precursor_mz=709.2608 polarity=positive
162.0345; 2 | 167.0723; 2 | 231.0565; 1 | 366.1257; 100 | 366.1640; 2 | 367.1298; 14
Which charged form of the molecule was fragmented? [2M+Na]+
Formula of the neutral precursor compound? C18H21N3O2S
In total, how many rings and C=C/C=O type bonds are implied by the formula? 10
Propose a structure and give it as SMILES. Cc1ccc(NC(=O)C(=O)NC(C)c2nc3c(s2)CCCC3)cc1
State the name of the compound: N'-(4-methylphenyl)-N-[1-(4,5,6,7-tetrahydro-1,3-benzothiazol-2-yl)ethyl]ethanediamide
Instrument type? Bruker timsTOF Pro 2
Energy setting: 60 eV
CCS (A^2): 261.0
